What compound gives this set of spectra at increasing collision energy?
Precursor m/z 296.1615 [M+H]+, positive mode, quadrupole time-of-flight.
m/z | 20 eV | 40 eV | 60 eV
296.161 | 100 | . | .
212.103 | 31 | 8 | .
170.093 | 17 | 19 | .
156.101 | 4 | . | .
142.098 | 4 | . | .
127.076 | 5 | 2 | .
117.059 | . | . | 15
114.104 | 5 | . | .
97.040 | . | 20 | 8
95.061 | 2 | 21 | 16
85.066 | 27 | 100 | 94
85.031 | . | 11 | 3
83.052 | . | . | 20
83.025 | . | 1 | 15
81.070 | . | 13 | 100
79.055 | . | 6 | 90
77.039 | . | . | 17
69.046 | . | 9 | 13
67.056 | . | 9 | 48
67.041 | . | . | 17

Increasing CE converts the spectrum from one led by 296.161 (C14H22N3O4+) to one led by 81.070 (C6H9+).
Identify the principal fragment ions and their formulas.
212.103 C9H14N3O3+; 170.093 C7H12N3O2+; 117.059 C8H7N+; 97.040 C4H5N2O+; 95.061 C5H7N2+; 85.066 C5H9O+; 83.025 C3H3N2O+; 81.070 C6H9+
What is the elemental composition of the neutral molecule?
C14H21N3O4
Putative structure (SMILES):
O1CCCCC1CC(=O)N1CC(OCc2nc(C)no2)C1
Best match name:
1-{3-[(3-methyl-1,2,4-oxadiazol-5-yl)methoxy]azetidin-1-yl}-2-(oxan-2-yl)ethan-1-one
